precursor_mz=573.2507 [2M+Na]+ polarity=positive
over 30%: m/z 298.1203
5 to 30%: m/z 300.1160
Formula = C11H21N3O3S
Precursor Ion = C22H42N6NaO6S2+
Instrument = Bruker timsTOF Pro 2
Collision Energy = stepped 20/40/60 eV
Ccs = 225.2
